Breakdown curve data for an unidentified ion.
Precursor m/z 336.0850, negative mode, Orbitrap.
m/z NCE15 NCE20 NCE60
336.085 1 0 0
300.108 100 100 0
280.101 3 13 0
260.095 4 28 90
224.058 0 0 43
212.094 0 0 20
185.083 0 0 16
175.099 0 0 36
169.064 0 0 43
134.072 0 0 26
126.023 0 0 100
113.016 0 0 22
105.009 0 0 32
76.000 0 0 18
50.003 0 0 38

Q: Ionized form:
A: [M+Cl]-
Q: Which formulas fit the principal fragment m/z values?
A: 300.108 C12H13F3N5O-, 280.101 C12H12F2N5O-, 260.095 C12H11FN5O-, 212.094 C11H10N5-, 185.083 C10H9N4-, 175.099 C9H11N4-, 105.009 C5HN2O-, 76.000 C2F2N-
Q: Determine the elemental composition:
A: C12H14F3N5O
Q: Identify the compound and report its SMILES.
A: Cc1nn(C)c(C)c1-c1cc(C(=O)NCC(F)(F)F)[nH]n1
